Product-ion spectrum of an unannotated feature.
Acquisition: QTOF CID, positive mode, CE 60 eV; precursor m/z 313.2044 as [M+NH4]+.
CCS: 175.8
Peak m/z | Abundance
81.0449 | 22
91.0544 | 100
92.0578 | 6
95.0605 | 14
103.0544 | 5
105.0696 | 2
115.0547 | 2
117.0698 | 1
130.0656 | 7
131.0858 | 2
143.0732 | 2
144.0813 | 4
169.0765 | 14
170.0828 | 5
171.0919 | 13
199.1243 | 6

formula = C15H22FN3O2
smiles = CNC(=O)NC(=O)CNC(Cc1ccc(F)cc1)C(C)C
